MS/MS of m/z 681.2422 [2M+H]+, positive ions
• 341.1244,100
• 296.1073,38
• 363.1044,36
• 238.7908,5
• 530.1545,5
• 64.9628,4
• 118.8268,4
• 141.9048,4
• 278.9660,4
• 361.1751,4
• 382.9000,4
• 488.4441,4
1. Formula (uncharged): C16H21ClN2O4
2. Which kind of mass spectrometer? Bruker timsTOF Pro 2
3. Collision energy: 20 eV
4. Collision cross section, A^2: 233.5
